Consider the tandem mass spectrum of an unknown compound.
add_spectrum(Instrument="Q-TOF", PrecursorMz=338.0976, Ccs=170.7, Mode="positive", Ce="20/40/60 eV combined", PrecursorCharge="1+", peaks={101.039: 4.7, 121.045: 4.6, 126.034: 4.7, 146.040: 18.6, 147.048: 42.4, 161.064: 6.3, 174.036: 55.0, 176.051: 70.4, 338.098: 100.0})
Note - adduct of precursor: [M+H]+. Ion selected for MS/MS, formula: C15H17FN3O3S+. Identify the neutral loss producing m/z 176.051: C5H10N2O2S. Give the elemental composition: C15H16FN3O3S. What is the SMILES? c1cc2c(F)ccc(C(=O)N3CCC(CS(N)(=O)=O)C3)c2cn1.
